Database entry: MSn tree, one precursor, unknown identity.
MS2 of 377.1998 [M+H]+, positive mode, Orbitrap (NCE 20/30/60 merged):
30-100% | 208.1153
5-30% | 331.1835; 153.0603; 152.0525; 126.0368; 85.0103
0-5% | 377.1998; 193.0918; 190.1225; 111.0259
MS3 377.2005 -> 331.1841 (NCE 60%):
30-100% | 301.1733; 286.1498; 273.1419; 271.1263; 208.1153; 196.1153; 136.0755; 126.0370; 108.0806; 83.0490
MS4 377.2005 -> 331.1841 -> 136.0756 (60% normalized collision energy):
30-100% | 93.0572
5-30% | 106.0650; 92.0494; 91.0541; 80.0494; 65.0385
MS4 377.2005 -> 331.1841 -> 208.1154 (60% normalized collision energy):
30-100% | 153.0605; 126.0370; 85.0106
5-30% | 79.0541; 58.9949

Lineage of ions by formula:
C19H29N4O2S+ -(H2N2O)-> C19H27N2OS+ -(C7H9NO)-> C12H18NS+
{"formula": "C19H28N4O2S", "smiles": "CC1(C)Cc2nc(Cn3cc(C4(O)CCOCC4)nn3)sc2C(C)(C)C1"}
